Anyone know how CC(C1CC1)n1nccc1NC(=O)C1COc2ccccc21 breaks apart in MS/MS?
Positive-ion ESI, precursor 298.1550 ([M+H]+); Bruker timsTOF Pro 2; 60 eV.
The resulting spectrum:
strong (>30%): 91.054 [C7H7+] 103.055 [C8H7+]
medium (5-30%): 77.039 [C6H5+] 84.056 [C3H6N3+] 94.040 [C4H4N3+] 96.056 [C4H6N3+] 119.049 [C8H7O+] 131.049 [C9H7O+] 159.044
weak (<5%): 110.035 [C4H4N3O+]
CCS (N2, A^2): 168.8
